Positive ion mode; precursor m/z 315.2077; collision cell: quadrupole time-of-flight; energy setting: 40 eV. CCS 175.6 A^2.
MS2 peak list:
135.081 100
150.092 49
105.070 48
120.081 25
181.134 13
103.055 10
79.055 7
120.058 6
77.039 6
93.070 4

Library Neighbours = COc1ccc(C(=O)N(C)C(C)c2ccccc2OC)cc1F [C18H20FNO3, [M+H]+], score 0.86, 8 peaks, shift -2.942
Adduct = [M+H]+
Neutral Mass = 314.1994
Candidate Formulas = C16H27FN2O3 (-0.5 ppm), C11H28ClFN6O (+2.3 ppm), C19H26N2O2 (+3.2 ppm), C13H28F2N2O4 (-4.1 ppm), C9H24F2N8O2 (+4.4 ppm); 19 CHNOPSFCl formulas within 10 ppm
Formula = C19H26N2O2
Smiles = COc1ccccc1C(C)N(C)Cc1ncc(C)c(OC)c1C
